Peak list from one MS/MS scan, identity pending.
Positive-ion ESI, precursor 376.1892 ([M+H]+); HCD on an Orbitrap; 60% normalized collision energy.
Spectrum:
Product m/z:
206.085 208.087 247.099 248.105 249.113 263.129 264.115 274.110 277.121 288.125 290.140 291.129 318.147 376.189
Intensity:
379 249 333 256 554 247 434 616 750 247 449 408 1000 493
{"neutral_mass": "375.1808", "precursor_ion": "C20H22N7O+", "formula": "C20H21N7O", "class": "Naphthyridines", "groups": "pyridine, morpholine, pyrazole", "smiles": "c1(-c2cc(N3CCOCC3C)nc3c(-c4ccn[nH]4)nccc23)ccnn1C"}
